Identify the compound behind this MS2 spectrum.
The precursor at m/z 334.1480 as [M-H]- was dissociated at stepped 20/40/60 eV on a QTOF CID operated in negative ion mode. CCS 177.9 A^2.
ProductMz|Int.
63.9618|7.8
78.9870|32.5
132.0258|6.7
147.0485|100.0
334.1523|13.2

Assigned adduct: [M-H]-. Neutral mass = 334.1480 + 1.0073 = 335.1553 Da.
Against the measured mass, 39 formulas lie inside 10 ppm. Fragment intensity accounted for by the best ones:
C8H23F2N7O3S +0.5 ppm, 100%
C18H25NO3S -0.7 ppm, 100%
C12H26N5O2PS +2.4 ppm, 100%
Parsimony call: C18H25NO3S (-0.7 ppm, RDBE 7) beats C8H23F2N7O3S, which covers the fragments equally but needs more heteroatom kinds.
Subformula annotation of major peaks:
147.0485 C6H11O2S-, loss of C12H13NO
132.0258 C5H8O2S-, loss of C13H16NO
78.9870 CH3O2S-, loss of C17H21NO
63.9618 O2S-, loss of C18H24NO
Compound: CC1(NC(=O)CC2(CS(C)(=O)=O)CC2)CCc2ccccc2C1; Formula: C18H25NO3S
The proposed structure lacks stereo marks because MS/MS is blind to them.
